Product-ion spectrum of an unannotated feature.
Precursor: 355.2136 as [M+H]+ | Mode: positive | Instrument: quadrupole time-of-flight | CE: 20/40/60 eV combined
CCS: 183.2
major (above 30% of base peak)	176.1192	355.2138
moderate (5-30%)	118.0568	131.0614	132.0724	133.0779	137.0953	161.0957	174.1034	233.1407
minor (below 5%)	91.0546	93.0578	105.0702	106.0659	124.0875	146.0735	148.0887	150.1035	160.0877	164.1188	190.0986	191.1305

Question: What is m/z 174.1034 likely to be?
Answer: C10H12N3+
Question: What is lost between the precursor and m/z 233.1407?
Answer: C8H10O
Question: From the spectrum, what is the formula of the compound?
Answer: C20H26N4O2
Question: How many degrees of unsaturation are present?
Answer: 10
Question: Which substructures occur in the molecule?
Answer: amide, aniline nitrogen, benzene ring, pyrrolidine
Question: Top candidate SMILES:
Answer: Cc1ccc(C)c(OCC(=O)N2CCCC2c2ccc(N(C)C)nn2)c1
Question: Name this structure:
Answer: 1-{2-[6-(dimethylamino)pyridazin-3-yl]pyrrolidin-1-yl}-2-(2,5-dimethylphenoxy)ethan-1-one
